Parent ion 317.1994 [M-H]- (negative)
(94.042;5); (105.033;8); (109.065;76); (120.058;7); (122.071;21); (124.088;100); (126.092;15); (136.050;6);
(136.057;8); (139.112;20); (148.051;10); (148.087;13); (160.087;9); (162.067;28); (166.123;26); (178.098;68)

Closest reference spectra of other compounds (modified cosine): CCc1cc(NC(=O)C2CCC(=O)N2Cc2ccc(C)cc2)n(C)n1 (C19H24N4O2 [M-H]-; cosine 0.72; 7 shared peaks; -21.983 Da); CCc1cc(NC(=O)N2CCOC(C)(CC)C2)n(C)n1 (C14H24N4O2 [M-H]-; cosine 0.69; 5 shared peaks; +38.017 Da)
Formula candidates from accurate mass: C14H27FN4O3 (-0.1 ppm), C17H26N4O2 (+3.5 ppm), C17H34OS2 (+4.9 ppm); 14 CHNOPSFCl formulas within 10 ppm
Top-ranked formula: C17H26N4O2
Annotation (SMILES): CCc1cc(NC(=O)C2CN(C(=O)C3CCCCC3)C2)n(C)n1
Instrument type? Bruker timsTOF Pro 2
Collision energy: 60 eV
Collision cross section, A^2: 192.2
